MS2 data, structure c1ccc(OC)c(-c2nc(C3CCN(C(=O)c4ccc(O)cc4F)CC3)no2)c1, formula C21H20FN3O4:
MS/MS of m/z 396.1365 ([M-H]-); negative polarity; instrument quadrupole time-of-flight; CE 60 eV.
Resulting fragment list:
m/z 160.0283/999[C8H4N2O2-] 175.0516/869[C9H7N2O2-] 89.0276/572[C6H3N-] 132.0335/418 117.0228/398 110.0175/110 247.0900/81 171.0576/64 166.0300/48[C11H4NO-] 111.0266/22[C6H4FO-] 226.0986/21[C13H12N3O-]
CCS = 208.4
